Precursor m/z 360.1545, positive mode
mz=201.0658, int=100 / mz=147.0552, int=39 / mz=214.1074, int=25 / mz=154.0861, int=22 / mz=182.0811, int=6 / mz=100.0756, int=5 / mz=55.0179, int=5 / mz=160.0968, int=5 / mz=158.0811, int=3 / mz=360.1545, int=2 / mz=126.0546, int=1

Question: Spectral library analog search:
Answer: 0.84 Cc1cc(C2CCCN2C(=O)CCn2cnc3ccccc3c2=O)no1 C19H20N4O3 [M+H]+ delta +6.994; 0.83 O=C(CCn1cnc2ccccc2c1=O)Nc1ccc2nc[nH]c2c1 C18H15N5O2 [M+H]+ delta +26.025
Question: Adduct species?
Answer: [M+H]+
Question: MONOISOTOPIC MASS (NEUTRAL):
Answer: 359.1481
Question: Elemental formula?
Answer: C18H21N3O5
Question: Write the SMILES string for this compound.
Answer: COC(=O)C1CC(OC)CN1C(=O)CCn1cnc2ccccc2c1=O
Question: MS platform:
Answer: Orbitrap ID-X
Question: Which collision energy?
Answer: 30% (normalized)
